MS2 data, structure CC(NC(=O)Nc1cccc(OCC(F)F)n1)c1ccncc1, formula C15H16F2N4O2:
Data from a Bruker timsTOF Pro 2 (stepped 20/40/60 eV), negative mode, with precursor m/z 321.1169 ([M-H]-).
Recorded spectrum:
(92.015 48) (C5H2NO-)
(133.041 100) (C7H5N2O-)
(153.047 8) (C7H6FN2O-)
(173.053 96) (C7H7F2N2O-)
